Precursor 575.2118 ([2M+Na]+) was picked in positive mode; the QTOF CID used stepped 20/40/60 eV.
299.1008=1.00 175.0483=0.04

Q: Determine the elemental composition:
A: C14H16N2O4
Q: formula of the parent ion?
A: C28H32N4NaO8+
Q: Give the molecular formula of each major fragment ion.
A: 299.1008 C14H16N2NaO4+, 175.0483 C7H8N2NaO2+
Q: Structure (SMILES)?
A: O=C(NC1CC(C(=O)O)C2CC12)c1ncoc1C1CC1
